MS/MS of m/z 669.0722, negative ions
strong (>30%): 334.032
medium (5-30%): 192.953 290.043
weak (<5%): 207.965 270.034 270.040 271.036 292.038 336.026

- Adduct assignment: [2M-H]-
- Give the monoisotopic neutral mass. 335.0394
- Identify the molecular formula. C13H15ClFNO4S
- Total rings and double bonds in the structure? 6
- Functional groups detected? carboxylic acid; sulfonamide; benzene ring; piperidine; aryl fluoride; aryl chloride
- Which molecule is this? rac-(2R,4R)-1-(3-chloro-2-fluorobenzenesulfonyl)-2-methylpiperidine-4-carboxylic acid
- SMILES: CC1CC(C(=O)O)CCN1S(=O)(=O)c1cccc(Cl)c1F
- Instrument: Bruker timsTOF Pro 2
- Energy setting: 40 eV
- Collision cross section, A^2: 233.7
